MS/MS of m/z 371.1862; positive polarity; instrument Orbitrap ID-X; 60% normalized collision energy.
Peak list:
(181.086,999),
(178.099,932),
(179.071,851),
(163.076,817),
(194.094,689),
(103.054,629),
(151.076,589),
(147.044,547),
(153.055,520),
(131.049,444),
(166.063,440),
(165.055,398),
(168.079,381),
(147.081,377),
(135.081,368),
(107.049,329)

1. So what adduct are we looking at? [M+H-H2O]+
2. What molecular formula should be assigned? C22H28O6
3. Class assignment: Cinnamyl alcohols
4. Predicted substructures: alcohol; methoxy; benzene ring
5. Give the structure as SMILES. COc1cc(C=CCO)ccc1OC(C)Cc1cc(OC)c(OC)c(OC)c1
